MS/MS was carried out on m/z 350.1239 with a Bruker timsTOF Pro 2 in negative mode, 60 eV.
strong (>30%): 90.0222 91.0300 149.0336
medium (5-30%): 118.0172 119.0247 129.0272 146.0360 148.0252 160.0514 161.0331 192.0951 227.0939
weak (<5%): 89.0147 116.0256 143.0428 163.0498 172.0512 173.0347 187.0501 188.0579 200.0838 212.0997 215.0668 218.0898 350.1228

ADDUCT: [M-H]-
FORMULA: C16H16F3N5O
SMILES: c1[nH]c(C#N)cc1C(=O)N1CCCC(c2nc(C(F)(F)F)cn2C)C1
